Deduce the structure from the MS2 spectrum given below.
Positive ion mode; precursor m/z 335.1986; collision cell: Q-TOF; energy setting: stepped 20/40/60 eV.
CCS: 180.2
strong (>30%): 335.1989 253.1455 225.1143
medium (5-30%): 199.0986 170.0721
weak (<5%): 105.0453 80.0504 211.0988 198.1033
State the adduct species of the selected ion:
[M+H]+
Neutral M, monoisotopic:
334.1906
Give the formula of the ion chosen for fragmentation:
C19H23N6+
Which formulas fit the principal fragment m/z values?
253.1455 C15H17N4+; 225.1143 C13H13N4+; 199.0986 C11H11N4+; 170.0721 C10H8N3+; 105.0453 C6H5N2+
Note: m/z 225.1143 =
C13H13N4+
Loss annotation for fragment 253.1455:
C4H6N2
What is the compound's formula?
C19H22N6
rdbe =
12
Moieties:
aniline nitrogen, pyridine, piperidine, pyrazole, pyrimidine
In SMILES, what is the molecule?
Cc1cnn(C2CCCN(c3cc(C)nc(-c4ccncc4)n3)C2)c1
